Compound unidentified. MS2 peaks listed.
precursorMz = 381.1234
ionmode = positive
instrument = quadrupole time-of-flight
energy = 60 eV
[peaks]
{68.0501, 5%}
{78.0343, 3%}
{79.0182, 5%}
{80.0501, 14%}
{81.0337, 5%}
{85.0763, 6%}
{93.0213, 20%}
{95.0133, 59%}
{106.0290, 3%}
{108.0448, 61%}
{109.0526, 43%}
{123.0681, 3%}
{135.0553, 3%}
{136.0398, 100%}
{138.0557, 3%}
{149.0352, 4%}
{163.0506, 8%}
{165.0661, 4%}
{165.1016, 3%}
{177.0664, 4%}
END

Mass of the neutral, [M+H]+ basis: 381.1234 - 1.0073 = 380.1161 Da
Candidates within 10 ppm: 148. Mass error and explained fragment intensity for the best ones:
C24H16N2O3 +0.1 ppm, 100%
C16H17F5N2O3 +0.5 ppm, 100%
C14H14F2N8O3 +1.1 ppm, 100%
C16H20N4O5S +1.8 ppm, 100%
The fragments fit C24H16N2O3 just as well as C16H20N4O5S, but the true formula is C16H20N4O5S (+1.8 ppm, RDBE 9).
Can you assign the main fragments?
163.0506 C8H7N2O2+, loss of C8H14N2O3S
136.0398 C7H6NO2+, loss of C9H15N3O3S
108.0448 C6H6NO+, loss of C10H15N3O4S
85.0763 C4H9N2+, loss of C12H12N2O5S
81.0337 C5H5O+, loss of C11H16N4O4S
80.0501 C5H6N+, loss of C11H15N3O5S
68.0501 C4H6N+, loss of C12H15N3O5S
Structural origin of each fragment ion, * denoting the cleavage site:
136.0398 *C(=O)c1ccc(OC)nc1
108.0448 *c1ccc(OC)nc1
85.0763 *N1CCN(*)CC1
80.0501 *c1ccc(*)nc1
Confirmed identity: 1-[(3,5-dimethyl-1,2-oxazol-4-yl)sulfonyl]-4-(6-methoxypyridine-3-carbonyl)piperazine, C16H20N4O5S, COc1ccc(C(=O)N2CCN(S(=O)(=O)c3c(C)noc3C)CC2)cn1
